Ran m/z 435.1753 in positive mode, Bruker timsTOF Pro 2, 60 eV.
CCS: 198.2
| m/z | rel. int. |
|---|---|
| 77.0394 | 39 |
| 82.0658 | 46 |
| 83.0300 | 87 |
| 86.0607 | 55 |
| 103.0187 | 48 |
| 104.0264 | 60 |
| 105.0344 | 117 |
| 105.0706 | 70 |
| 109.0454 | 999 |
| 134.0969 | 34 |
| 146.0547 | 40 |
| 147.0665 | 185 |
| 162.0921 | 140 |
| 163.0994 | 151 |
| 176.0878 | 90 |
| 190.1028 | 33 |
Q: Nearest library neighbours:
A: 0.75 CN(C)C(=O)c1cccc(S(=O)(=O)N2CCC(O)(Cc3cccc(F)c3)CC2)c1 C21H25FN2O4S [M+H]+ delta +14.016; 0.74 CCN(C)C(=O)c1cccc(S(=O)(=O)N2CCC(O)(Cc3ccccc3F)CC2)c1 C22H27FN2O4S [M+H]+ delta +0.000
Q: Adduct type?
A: [M+H]+
Q: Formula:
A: C22H27FN2O4S
Q: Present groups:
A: amide; alcohol; sulfonamide; benzene ring; pyrrolidine; aryl fluoride
Q: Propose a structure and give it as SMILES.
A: CCN(C)C(=O)c1cccc(S(=O)(=O)N2CCC(CO)(Cc3ccc(F)cc3)C2)c1
